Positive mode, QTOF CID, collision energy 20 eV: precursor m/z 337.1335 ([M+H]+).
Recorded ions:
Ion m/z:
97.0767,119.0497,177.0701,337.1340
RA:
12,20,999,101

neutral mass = 336.1256
precursor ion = C15H21N4O3S+
formula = C15H20N4O3S
rdbe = 8
groups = tertiary amine; sulfonamide; benzene ring; piperazine
smiles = Cc1cccc(-c2nc(CN3CCN(S(C)(=O)=O)CC3)no2)c1
name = 1-methanesulfonyl-4-{[5-(3-methylphenyl)-1,2,4-oxadiazol-3-yl]methyl}piperazine
